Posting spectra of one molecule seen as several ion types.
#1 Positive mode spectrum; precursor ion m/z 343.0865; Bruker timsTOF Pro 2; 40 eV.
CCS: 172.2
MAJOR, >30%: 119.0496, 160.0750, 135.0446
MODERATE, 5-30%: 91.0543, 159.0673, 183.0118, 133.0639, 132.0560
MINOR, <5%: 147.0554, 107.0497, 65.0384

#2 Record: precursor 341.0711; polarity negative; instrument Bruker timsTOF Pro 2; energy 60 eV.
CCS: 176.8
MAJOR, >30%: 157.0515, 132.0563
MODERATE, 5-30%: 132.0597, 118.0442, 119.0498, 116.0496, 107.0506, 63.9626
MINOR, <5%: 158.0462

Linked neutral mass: 342.0792 from 343.0865 as [M+H]+; 342.0784 from 341.0711 as [M-H]-
Formula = C16H14N4O3S
Fragments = from the [M-H]- precursor, 157.0515 C8H5N4-, 119.0498 C8H7O-, 107.0506 C7H7O-, 63.9626 O2S-
Smiles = c1c(S(=O)(=O)Nc2cccnc2-n2cccn2)ccc2c1CCO2
